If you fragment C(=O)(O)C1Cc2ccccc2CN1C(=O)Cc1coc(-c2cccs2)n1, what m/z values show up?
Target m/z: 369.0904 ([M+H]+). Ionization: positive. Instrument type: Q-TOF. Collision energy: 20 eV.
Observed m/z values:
mass/charge:
132.0812 158.0606 178.0867 323.0858 351.0809 369.0910
RelativeIntensity:
0.56 0.05 0.22 1.00 0.10 0.40
label:
[C9H10N+] [C10H8NO+] [C10H12NO2+] [C18H15N2O2S+] [C19H15N2O3S+] [C19H17N2O4S+]
Collision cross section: 181.1
